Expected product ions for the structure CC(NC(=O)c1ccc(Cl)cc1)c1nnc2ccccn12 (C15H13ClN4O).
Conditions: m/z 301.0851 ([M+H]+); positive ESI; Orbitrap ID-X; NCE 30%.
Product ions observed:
Abundant (over 30%):
146.0710 [C8H8N3+],120.0554 [C6H6N3+]
Less abundant (5 to 30%):
301.0851 [C15H14ClN4O+],138.9944 [C7H4ClO+]
Low abundance (up to 5%):
134.0963
